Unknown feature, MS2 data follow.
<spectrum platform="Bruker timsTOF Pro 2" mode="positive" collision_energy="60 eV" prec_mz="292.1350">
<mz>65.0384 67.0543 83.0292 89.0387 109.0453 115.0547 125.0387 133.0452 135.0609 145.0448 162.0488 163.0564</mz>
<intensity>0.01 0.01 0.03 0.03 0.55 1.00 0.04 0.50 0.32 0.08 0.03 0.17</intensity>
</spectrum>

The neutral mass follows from [M+H]+ as 292.1350 - 1.0073 = 291.1277 Da.
Tolerance 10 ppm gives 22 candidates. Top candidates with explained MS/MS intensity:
C7H20F2N5O3P +1.9 ppm, 76%
C16H18FNO3 +2.2 ppm, 100%
C14H15F2N5 -6.3 ppm, 93%
Fragment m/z 163.0564 (C10H8FO+) is derivable from C16H18FNO3 only; C14H15F2N5 lacks the atoms for it.
Fragment-based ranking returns C16H18FNO3; error = +2.2 ppm, RDBE = 8.
Which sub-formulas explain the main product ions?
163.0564 C10H8FO+, loss of C6H11NO2
135.0609 C9H8F+, loss of C7H11NO3
133.0452 C9H6F+, loss of C7H13NO3
115.0547 C9H7+, loss of C7H12FNO3
109.0453 C7H6F+, loss of C9H13NO3; fluorobenzyl
Product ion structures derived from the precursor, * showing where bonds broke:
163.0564 *C(C)c1cc2cc(F)ccc2o1
The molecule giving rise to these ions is CC(NC(=O)C1CC(C)(O)C1)c1cc2cc(F)ccc2o1 (C16H18FNO3).
